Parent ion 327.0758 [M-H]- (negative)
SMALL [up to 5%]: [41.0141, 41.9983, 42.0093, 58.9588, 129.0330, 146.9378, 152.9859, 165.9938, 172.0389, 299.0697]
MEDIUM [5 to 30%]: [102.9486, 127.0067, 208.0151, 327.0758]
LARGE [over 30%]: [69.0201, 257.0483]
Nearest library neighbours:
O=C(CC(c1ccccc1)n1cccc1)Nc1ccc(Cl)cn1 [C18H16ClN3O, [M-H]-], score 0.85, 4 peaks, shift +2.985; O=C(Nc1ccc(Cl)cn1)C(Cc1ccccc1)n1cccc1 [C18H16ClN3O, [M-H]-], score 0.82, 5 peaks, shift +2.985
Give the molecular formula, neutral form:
C15H13ClN6O
Assign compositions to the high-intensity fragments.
257.0483 C14H10ClN2O-; 127.0067 C5H4ClN2-; 69.0201 CHN4-
Do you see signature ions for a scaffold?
41.9983 = cyanate
Which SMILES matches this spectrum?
O=C(Nc1ccc(Cl)cn1)C(Cc1ccccc1)n1cnnn1
Instrument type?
Orbitrap ID-X, MSn scans merged into one pseudo-MS2
Energy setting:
merged NCE 20/30/40/60
